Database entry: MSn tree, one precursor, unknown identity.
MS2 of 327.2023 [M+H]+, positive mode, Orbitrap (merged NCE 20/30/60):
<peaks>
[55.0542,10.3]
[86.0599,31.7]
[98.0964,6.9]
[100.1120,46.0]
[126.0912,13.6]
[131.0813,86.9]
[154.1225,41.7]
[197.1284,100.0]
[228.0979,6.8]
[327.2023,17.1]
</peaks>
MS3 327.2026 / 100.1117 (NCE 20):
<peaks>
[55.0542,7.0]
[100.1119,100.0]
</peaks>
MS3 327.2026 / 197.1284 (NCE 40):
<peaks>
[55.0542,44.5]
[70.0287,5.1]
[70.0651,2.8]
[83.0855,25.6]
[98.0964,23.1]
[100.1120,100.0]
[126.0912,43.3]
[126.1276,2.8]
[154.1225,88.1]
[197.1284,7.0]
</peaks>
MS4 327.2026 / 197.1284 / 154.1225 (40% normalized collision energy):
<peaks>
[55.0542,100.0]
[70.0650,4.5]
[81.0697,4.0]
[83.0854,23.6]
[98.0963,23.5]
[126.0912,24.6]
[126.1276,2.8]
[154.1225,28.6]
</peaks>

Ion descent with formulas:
C15H27N4O4+, minus C9H13N3O4 gives C6H14N+
C15H27N4O4+, minus C5H10N2O2 gives C10H17N2O2+, minus CHNO gives C9H16NO+
1. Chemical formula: C15H26N4O4
2. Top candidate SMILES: NC(=O)C1CN(C(=O)NCCC(=O)N2CCCCCC2)CCO1
